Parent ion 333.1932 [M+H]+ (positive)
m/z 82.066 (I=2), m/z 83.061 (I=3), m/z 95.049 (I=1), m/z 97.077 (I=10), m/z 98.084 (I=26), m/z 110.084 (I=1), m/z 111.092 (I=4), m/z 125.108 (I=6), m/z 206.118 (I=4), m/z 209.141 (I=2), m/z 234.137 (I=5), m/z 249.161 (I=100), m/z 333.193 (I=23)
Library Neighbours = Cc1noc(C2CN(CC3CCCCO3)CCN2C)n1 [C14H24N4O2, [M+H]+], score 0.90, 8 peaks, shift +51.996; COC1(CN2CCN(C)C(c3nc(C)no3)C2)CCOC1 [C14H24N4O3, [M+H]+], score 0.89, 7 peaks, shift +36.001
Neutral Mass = 332.1848
Candidate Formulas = C17H24N4O3 (+3.3 ppm), C12H24F4N4O2 (+7.2 ppm), C14H25F5N2O (-8.4 ppm); 25 CHNOPSFCl formulas within 10 ppm
Formula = C17H24N4O3
Fragments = 249.161 C14H21N2O2+, 234.137 C13H18N2O2+, 206.118 C12H16NO2+, 125.108 C7H13N2+, 111.092 C6H11N2+, 98.084 C5H10N2+, 97.077 C5H9N2+, 83.061 C4H7N2+
Smiles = COc1ccccc1OCCN1CCN(C)C(c2nc(C)no2)C1
Instrument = Bruker timsTOF Pro 2
Collision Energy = 20/40/60 eV combined
Ccs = 178.1
